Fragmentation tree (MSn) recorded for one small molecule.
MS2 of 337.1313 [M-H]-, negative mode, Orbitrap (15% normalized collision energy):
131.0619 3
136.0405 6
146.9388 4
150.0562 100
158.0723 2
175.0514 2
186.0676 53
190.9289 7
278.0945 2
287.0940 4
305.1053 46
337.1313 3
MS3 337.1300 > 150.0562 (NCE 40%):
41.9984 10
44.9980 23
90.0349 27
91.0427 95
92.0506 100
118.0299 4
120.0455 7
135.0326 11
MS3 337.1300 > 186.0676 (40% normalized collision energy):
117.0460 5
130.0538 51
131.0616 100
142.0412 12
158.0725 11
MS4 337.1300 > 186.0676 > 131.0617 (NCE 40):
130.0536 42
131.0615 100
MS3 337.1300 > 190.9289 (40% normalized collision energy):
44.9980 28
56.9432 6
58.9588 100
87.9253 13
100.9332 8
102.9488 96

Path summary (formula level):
C18H17N4O3- -(C10H9N3O)-> C8H8NO2-
C18H17N4O3- -(C8H9NO2)-> C10H8N3O- -(C2HNO)-> C8H7N2-
What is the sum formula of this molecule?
C18H18N4O3
Proposed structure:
n1(CNCC(=O)Nc2ccccc2C(=O)OC)cnc2ccccc21
